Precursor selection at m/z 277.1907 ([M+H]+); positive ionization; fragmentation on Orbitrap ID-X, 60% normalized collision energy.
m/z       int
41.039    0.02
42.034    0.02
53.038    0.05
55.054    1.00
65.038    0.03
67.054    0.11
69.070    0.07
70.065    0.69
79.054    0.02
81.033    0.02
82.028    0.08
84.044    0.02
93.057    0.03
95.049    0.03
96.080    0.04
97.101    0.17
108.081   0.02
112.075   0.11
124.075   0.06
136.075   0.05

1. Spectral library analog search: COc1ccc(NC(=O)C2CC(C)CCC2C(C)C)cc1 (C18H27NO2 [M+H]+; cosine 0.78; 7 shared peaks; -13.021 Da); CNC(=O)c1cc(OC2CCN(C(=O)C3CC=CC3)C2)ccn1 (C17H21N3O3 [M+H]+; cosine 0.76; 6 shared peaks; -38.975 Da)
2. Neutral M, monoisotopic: 276.1838
3. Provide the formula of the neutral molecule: C16H24N2O2
4. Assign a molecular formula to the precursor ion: C16H25N2O2+
5. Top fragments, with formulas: 112.075 C6H10NO+, 97.101 C7H13+, 70.065 C4H8N+, 67.054 C5H7+, 55.054 C4H7+
6. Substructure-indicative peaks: 70.065 = pyrrolinium (proline/pyrrolidine immonium)
7. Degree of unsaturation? 6
8. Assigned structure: c1(C)cc(C2CCCN2C(=O)C2CCCCCC2)on1
